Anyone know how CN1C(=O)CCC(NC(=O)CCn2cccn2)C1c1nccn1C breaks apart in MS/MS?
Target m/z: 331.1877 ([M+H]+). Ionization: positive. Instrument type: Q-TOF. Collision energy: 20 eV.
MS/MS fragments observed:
(83.060,7) "C4H7N2+" / (123.056,10) "C6H7N2O+" / (178.098,2) "C9H12N3O+" / (181.097,7) "C9H13N2O2+" / (191.129,2) "C10H15N4+" / (192.114,16) "C10H14N3O+" / (232.109,12) "C12H14N3O2+" / (245.140,27) "C13H17N4O+" / (263.151,100) "C13H19N4O2+" / (331.188,100) "C16H23N6O2+"
